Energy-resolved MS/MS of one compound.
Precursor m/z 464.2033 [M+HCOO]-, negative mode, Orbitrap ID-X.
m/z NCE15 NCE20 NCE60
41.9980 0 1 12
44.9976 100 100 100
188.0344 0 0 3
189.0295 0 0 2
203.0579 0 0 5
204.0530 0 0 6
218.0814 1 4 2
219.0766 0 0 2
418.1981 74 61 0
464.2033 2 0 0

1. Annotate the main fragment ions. 418.1981 C21H28N3O6-; 44.9976 CHO2-; 41.9980 CNO-
2. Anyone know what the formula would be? C21H29N3O6
3. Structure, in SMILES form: CCOC(=O)C1CCN(C(=O)NC2CC(=O)N(c3ccc(OC)c(OC)c3)C2)CC1
